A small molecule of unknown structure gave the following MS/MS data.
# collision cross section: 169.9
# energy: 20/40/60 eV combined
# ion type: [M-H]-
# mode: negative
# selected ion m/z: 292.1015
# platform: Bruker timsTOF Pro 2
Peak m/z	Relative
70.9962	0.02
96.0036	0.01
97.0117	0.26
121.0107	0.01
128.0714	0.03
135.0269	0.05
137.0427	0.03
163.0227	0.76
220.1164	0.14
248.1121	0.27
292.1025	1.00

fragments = 248.1121 C14H18NOS-, 163.0227 C9H7OS-, 97.0117 C5H5S-
formula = C15H19NO3S
rdbe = 7
smiles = Cc1ccsc1C1CC1C(=O)N1CCCCC1C(=O)O
